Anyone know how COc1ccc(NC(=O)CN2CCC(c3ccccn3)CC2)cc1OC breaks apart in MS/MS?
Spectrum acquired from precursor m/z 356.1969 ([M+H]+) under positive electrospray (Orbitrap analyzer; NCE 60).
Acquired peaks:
42.0337 <3> = C2H4N+; 44.0493 <3> = C2H6N+; 70.0648 <50> = C4H8N+; 80.0492 <5> = C5H6N+; 94.0648 <7> = C6H8N+; 96.0805 <25> = C6H10N+; 117.0571 <11> = C8H7N+; 118.0649 <15> = C8H8N+; 130.0650 <2> = C9H8N+; 131.0728 <3> = C9H9N+; 132.0805 <100> = C9H10N+; 144.0806 <12> = C10H10N+; 146.0963 <28> = C10H12N+; 147.0915 <5> = C9H11N2+; 175.1231 <48> = C11H15N2+
